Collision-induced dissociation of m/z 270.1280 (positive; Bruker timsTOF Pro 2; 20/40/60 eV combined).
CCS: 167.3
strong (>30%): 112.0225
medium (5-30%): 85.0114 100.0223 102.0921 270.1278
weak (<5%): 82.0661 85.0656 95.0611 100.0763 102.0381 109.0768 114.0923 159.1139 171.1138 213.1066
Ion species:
[M+H]+
Elemental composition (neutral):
C12H19N3O2S
Compound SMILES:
Cc1ncsc1CN(C)C(=O)NCC1CCCO1
